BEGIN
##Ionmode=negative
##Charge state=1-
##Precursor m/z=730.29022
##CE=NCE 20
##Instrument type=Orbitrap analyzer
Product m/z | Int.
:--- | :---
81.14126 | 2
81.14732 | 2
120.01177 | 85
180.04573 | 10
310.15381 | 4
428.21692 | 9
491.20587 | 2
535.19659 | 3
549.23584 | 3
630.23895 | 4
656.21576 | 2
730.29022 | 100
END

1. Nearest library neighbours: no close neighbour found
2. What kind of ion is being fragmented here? [M-H]-
3. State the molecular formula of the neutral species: C35H46FN5O9S
4. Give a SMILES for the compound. CC(C)(C)OC(=O)NC1CCCCCC=CC2CC2(C(=O)NS(=O)(=O)C2CC2)NC(=O)C2CC(OC(=O)N3Cc4cccc(F)c4C3)CN2C1=O
5. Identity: Danoprevir
